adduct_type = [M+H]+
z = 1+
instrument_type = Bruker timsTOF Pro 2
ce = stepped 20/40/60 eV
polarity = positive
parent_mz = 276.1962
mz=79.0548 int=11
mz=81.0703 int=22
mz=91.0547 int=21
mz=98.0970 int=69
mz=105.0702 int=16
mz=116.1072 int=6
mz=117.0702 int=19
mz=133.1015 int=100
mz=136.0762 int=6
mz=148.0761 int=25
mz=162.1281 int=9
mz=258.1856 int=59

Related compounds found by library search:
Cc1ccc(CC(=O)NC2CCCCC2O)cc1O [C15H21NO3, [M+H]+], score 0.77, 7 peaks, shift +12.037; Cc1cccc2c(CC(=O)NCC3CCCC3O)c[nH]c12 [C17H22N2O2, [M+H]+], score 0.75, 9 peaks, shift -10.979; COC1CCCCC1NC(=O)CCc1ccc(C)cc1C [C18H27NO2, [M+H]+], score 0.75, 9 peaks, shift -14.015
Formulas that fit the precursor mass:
C17H25NO2 (+1.4 ppm), C14H26FNO3 (-2.7 ppm), C12H26ClN5 (+4.5 ppm), C10H22FN7O (+7.0 ppm); 5 CHNOPSFCl formulas within 10 ppm
Molecular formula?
C17H25NO2
What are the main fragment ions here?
258.1856 C17H24NO+; 148.0761 C9H10NO+; 133.1015 C10H13+; 98.0970 C6H12N+; 81.0703 C6H9+
Can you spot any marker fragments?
91.0547 = benzyl/tropylium
2D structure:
C1CCC(O)C1CNC(=O)Cc1cccc(C(C)C)c1
